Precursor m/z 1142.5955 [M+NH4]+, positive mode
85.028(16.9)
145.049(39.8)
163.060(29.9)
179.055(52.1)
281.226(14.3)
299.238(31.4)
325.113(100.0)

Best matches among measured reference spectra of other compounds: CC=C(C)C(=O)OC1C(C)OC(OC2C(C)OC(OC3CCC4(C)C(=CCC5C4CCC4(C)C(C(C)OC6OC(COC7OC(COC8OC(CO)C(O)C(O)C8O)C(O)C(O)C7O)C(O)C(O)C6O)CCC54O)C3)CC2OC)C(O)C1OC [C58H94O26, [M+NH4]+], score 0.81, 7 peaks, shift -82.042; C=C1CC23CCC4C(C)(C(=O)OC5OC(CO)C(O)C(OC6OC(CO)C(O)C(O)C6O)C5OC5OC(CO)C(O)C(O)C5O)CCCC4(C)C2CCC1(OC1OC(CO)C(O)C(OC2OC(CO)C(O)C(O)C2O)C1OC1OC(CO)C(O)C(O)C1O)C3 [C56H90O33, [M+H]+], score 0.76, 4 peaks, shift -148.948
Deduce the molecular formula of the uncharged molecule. C53H88O25
Present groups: alcohol; methoxy; glycoside; steroid-type tetracycle
Predicted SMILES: COC1CC(OC2CCC3(C)C(=CCC4C3CCC3(C)C(C(C)O)CCC43O)C2)OC(C)C1OC1OC(C)C(OC2OC(COC3OC(COC4OC(CO)C(O)C(O)C4O)C(O)C(O)C3O)C(O)C(O)C2O)C(OC)C1O
Instrument: Orbitrap ID-X
Collision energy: 20% (normalized)
